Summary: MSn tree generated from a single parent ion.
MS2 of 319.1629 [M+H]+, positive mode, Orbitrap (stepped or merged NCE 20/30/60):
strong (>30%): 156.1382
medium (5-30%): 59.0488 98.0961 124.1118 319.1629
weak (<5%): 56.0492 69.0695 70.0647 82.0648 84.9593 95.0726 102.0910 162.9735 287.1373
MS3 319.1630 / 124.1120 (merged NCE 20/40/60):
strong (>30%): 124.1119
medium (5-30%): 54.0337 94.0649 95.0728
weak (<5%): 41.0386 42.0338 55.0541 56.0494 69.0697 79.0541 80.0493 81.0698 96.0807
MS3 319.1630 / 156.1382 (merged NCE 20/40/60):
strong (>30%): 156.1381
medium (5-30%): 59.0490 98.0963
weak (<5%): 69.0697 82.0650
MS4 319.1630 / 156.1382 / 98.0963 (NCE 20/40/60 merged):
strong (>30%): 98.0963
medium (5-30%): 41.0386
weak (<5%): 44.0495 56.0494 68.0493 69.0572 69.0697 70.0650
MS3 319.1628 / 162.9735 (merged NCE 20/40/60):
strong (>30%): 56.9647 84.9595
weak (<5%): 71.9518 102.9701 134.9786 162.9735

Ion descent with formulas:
C15H22F3N2O2+, minus C7H8F3NO2 gives C8H14N+
C15H22F3N2O2+, minus C6H4F3NO gives C9H18NO+, minus C3H6O gives C6H12N+
{"formula": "C15H21F3N2O2", "smiles": "COCCN1CCC(COc2cccc(C(F)(F)F)n2)CC1"}
